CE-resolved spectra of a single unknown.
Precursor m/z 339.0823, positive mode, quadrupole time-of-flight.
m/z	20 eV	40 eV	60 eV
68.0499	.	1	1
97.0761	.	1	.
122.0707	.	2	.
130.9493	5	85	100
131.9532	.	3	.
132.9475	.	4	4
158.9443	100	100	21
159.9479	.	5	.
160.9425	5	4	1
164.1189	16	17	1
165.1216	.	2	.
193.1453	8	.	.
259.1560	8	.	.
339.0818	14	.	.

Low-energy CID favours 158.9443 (C5H4BrO+), whereas high-energy CID favours 130.9493 (C4H4Br+).
1. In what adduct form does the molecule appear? [M+H]+
2. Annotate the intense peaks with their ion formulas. 164.1189 C9H14N3+, 158.9443 C5H4BrO+, 130.9493 C4H4Br+
3. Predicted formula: C14H19BrN4O
4. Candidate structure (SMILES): C1(NCc2ccc(Br)o2)CCCn2nc(C(C)C)nc21
5. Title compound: N-[(5-bromofuran-2-yl)methyl]-2-(propan-2-yl)-5H,6H,7H,8H-[1,2,4]triazolo[1,5-a]pyridin-8-amine
